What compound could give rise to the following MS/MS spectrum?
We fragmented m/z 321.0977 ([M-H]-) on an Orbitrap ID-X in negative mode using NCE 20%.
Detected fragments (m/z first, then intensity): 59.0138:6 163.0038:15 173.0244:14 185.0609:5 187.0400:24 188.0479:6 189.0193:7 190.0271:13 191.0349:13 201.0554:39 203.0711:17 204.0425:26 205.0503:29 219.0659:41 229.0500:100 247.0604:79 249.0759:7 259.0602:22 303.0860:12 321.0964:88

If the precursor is [M-H]-, then M = 321.0977 + 1.0073 = 322.1050 Da.
Entry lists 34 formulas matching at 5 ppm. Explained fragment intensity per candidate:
C16H18O7 -0.9 ppm, 100%
C10H19N4O6P +2.3 ppm, 90%
C9H18N6O5S -3.0 ppm, 91%
C9H15FN6O6 +3.9 ppm, 97%
C7H17F3N6O3S +4.6 ppm, 93%
Since C16H18O7 explains more fragment intensity than any rival, it was chosen (-0.9 ppm, RDBE 8).
Fragment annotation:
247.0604 C13H11O5-, loss of C3H6O2 (methyl acetate or propionic acid)
229.0500 C13H9O4-, loss of C3H8O3
219.0659 C12H11O4-, loss of C4H6O3
205.0503 C11H9O4-, loss of C5H8O3
201.0554 C12H9O3-, loss of C4H8O4
Candidate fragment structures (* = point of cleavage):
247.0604 *CC1(O)C(=O)c2cccc(O)c2C(=O)C1(O)C(*)C
With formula C16H18O7, the structure that explains the spectrum is Oc1cccc2c1C(=O)C1(O)C(C)OC(CCO)CC1(O)C2=O.
